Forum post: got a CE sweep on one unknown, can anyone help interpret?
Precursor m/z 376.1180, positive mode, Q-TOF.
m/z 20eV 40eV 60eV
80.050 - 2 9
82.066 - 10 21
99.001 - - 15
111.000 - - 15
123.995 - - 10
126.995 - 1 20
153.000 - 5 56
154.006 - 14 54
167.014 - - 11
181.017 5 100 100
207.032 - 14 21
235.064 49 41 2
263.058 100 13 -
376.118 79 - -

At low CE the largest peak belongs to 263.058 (C13H12ClN2O2+); by high CE, 181.017 (C8H6ClN2O+) is largest.
Adduct: [M+H]+
Major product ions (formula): 263.058 C13H12ClN2O2+, 235.064 C12H12ClN2O+, 207.032 C10H8ClN2O+, 181.017 C8H6ClN2O+, 154.006 C7H5ClNO+, 82.066 C5H8N+
Identify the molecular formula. C17H18ClN5O3
Molecular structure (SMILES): n1ocnc1C(C)NC(=O)C1CCN(c2noc3ccc(Cl)cc23)CC1
Putative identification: 1-(5-chloro-1,2-benzoxazol-3-yl)-N-[1-(1,2,4-oxadiazol-3-yl)ethyl]piperidine-4-carboxamide
